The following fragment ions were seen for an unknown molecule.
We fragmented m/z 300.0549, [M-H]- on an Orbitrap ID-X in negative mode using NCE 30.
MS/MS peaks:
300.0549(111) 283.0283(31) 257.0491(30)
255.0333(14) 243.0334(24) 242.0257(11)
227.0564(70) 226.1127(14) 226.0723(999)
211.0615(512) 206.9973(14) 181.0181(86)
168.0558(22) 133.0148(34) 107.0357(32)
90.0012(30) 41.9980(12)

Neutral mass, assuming [M-H]-: 300.0549 + 1.0073 = 301.0622 Da.
Mass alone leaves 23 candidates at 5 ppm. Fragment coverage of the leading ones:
C8H11F4N5OS +0.4 ppm, 89%
C9H16FNO7S -3.2 ppm, 90%
C13H11N5O2S -3.9 ppm, 99%
Best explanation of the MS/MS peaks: C13H11N5O2S (-3.9 ppm, RDBE 11).
Assign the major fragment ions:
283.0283 C13H7N4O2S-, loss of ammonia (H3N)
211.0615 C11H7N4O-, loss of C2H3NOS
181.0181 C6H5N4OS-, loss of C7H5NO
133.0148 C5HN4O-, loss of C8H9NOS
107.0357 C4H3N4-, loss of C9H7NO2S
Cleaved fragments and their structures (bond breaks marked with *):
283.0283 *C(=O)CSc1nc2[nH]ncc2c(=O)n1-c1ccccc1
211.0615 *c1nc2[nH]ncc2c(=O)n1-c1ccccc1
181.0181 *CSc1nc2[nH]ncc2c(=O)n1*
133.0148 *c1nc2[nH]ncc2c(=O)n1*
So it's NC(=O)CSc1nc2[nH]ncc2c(=O)n1-c1ccccc1, which fits C13H11N5O2S.
